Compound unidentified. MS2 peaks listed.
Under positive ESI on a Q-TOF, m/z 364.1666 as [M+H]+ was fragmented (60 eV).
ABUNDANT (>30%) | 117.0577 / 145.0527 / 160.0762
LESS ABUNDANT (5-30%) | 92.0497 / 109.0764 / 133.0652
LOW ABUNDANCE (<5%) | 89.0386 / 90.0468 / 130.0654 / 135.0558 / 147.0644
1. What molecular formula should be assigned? C21H21N3O3
2. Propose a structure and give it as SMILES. COc1ccc2[nH]cc(CC(=O)Nc3cccc(NC(=O)C4CC4)c3)c2c1
3. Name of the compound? N-{3-[2-(5-methoxy-1H-indol-3-yl)acetamido]phenyl}cyclopropanecarboxamide
